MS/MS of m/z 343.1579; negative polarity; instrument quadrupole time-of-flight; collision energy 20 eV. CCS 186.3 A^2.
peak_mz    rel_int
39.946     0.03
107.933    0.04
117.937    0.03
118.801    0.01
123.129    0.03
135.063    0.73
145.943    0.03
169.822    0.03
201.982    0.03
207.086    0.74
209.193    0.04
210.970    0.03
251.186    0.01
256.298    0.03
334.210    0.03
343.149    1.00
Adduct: [M-H]-
Candidate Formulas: C19H25N2O2P (-0.5 ppm), C18H21FN4O2 (+0.9 ppm), C15H30F2O2S2 (-1.0 ppm), C12H23F3N4O4 (-5.7 ppm), C15H25FN4O2S (-8.9 ppm); 52 CHNOPSFCl formulas within 10 ppm
Formula: C18H21FN4O2
Groups: amide, alcohol, benzene ring, aryl fluoride
Smiles: O=C(CC=Cc1ccccc1F)NCC1CC(c2nnc[nH]2)CC1O
Name: 4-(2-fluorophenyl)-N-{[(1S,2S,4R)-2-hydroxy-4-(4H-1,2,4-triazol-3-yl)cyclopentyl]methyl}but-3-enamide
